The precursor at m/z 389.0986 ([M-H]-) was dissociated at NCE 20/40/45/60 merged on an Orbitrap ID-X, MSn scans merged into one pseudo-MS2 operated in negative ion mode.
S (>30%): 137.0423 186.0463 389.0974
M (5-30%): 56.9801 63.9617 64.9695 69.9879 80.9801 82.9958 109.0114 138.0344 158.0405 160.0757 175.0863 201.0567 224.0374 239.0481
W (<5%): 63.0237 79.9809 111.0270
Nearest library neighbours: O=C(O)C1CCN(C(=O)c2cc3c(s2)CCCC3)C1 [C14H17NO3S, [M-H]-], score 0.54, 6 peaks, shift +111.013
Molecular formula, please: C19H22N2O3S2
Report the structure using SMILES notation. O=C1CCCN1c1ccc(S(=O)(=O)NCc2csc3c2CCCC3)cc1
